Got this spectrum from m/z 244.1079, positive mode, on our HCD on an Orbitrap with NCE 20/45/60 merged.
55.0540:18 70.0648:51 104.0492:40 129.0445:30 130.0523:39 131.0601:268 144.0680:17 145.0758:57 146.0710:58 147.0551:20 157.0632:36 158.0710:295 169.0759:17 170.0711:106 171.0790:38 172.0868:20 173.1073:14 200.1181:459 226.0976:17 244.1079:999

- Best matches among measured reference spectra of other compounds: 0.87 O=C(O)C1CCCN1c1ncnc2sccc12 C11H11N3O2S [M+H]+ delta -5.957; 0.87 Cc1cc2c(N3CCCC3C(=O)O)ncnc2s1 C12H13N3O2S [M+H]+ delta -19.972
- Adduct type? [M+H]+
- Possible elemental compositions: C13H13N3O2 (-0.6 ppm), C8H14ClN7 (+2.9 ppm), C8H16F3N3S (-4.4 ppm), C7H19Cl2N5 (-4.6 ppm), C8H13F4N3O (+4.7 ppm); 7 CHNOPSFCl formulas within 5 ppm
- Assigned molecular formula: C13H13N3O2
- Canonical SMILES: O=C(O)C1CCCN1c1ncnc2ccccc12
